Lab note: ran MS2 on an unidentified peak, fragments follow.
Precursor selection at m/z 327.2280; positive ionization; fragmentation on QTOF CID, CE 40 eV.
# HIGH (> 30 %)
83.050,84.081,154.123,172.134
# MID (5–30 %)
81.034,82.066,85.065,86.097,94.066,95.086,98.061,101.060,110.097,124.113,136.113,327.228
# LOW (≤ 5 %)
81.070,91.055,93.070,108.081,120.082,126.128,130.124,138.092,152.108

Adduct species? [M+H]+
Give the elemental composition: C17H30N2O4
Output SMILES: CC1(C)CN(C(=O)NCCCC2CCOC2)CC2(CCOC2)O1
